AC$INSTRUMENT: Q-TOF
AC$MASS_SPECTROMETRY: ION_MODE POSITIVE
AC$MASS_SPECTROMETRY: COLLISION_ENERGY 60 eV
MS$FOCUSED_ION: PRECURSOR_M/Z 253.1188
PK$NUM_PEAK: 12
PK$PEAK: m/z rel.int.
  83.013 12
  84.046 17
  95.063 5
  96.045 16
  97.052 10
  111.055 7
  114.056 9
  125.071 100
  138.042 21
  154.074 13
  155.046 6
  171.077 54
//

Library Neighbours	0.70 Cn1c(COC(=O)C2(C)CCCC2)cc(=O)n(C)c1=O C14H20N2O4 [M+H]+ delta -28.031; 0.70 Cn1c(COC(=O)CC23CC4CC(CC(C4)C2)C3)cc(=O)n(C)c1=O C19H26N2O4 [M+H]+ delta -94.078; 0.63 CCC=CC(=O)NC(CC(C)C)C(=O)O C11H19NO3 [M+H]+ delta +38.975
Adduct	[M+H]+
Formula	C12H16N2O4
Smiles	Cn1c(COC(=O)C2CCC2)cc(=O)n(C)c1=O
